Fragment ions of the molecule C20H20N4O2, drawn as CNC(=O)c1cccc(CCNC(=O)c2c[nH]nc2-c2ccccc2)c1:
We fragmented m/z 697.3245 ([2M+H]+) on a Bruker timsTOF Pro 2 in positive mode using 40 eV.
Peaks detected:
{349.165=100.0 <C20H21N4O2+>,145.077=99.3 <C9H9N2+>,171.056=85.7 <C10H7N2O+>,205.098=42.6 <C11H13N2O2+>,318.123=29.1 <C19H16N3O2+>,331.154=12.3 <C20H19N4O+>,162.093=3.4 <C10H12NO+>}
CCS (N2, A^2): 253.3
